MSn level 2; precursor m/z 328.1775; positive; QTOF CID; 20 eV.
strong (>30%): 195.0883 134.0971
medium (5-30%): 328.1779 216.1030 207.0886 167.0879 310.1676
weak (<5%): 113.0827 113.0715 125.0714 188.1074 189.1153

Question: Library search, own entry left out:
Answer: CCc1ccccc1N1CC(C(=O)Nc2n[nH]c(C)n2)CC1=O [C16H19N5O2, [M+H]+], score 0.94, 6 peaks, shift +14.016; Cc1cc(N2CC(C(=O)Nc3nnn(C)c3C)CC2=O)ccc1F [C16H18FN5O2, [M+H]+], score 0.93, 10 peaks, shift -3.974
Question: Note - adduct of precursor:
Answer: [M+H]+
Question: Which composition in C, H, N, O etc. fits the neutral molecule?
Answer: C17H21N5O2
Question: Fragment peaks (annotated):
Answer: 310.1676 C17H20N5O+, 216.1030 C13H14NO2+, 207.0886 C9H11N4O2+, 195.0883 C8H11N4O2+, 134.0971 C9H12N+, 113.0827 C4H9N4+
Question: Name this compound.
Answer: N-(1,5-dimethyl-1H-1,2,3-triazol-4-yl)-1-(2,3-dimethylphenyl)-5-oxopyrrolidine-3-carboxamide
Question: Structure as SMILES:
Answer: Cc1cccc(N2CC(C(=O)Nc3nnn(C)c3C)CC2=O)c1C
